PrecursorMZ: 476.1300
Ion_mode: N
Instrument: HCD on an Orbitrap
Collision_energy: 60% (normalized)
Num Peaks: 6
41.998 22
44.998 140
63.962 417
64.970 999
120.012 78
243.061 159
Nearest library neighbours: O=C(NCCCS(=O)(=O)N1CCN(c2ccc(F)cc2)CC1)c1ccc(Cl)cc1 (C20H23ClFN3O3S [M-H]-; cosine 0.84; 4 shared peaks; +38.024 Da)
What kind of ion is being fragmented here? [M+HCOO]-
Which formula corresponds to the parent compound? C21H22FN3O4S
2D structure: N1(S(=O)(=O)CCNC(=O)c2cc3ccccc3o2)CCN(c2ccccc2F)CC1
